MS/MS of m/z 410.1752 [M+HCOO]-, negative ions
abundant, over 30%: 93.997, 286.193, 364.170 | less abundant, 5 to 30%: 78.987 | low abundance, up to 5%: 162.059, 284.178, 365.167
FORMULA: C18H27N3O3S
RDBE: 7
SMILES: CS(=O)(=O)N1CCC(C(=O)NCC2CCN(c3ccccc3)C2)CC1
INSTRUMENT: Bruker timsTOF Pro 2
COLLISION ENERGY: 40 eV
CCS: 202.8
